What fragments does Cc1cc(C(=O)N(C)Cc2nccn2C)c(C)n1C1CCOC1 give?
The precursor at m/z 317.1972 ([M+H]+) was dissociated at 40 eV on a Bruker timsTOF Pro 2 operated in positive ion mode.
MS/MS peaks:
95.061   0.66; 96.031   0.17; 122.060   0.44; 176.071   0.04; 187.074   0.22; 192.103   1.00; 211.088   0.13; 272.138   0.12; 273.143   0.15
